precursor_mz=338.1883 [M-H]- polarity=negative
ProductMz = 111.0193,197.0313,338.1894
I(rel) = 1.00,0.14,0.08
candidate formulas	C20H25N3O2 (+2.7 ppm), C14H27F2N3O4 (-4.1 ppm), C15H26ClN7 (+5.2 ppm); 29 CHNOPSFCl formulas within 10 ppm
formula	C20H25N3O2
fragments	111.0193 C4H3N2O2-
groups	imide; secondary amine; urea; benzene ring
smiles	N1C(=O)NC(=O)C12CCC(NC1CC3CCCc4cccc1c43)CC2
instrument	Bruker timsTOF Pro 2
collision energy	60 eV
ccs	197.5
